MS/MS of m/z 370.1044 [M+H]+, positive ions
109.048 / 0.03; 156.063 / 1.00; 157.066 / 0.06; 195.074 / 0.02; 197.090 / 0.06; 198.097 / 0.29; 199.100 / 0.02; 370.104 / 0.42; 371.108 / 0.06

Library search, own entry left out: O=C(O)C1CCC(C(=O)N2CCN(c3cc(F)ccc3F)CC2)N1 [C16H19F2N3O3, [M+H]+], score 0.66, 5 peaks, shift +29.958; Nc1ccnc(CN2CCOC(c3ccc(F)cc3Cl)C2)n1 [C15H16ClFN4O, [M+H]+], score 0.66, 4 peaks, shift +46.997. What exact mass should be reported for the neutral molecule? 369.0959. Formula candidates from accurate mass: C12H20ClF4NO5 (+1.4 ppm), C10H16F5N3O6 (+3.2 ppm), C16H17F2N3O3S (+3.4 ppm), C12H21Cl2F4N3O (-7.2 ppm); 120 CHNOPSFCl formulas within 10 ppm. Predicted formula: C16H17F2N3O3S. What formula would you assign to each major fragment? 197.090 C10H11F2N2+; 156.063 C8H8F2N+. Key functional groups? methoxy, aniline nitrogen, sulfonamide, benzene ring, pyridine, piperazine, aryl fluoride. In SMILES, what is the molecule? COc1ccc(S(=O)(=O)N2CCN(c3cc(F)ccc3F)CC2)cn1. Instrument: Bruker timsTOF Pro 2. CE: stepped 20/40/60 eV.
